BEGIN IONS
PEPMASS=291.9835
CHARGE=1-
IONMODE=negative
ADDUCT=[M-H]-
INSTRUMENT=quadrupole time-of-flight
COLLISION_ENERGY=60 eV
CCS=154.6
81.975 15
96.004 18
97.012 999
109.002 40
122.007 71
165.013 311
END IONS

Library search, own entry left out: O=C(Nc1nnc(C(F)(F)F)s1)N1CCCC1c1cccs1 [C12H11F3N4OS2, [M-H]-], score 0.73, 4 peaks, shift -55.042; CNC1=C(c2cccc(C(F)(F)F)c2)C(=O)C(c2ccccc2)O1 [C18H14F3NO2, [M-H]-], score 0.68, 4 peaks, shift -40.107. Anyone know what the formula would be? C9H6F3N3OS2. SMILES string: Cc1ccc(C(=O)Nc2nnc(C(F)(F)F)s2)s1.
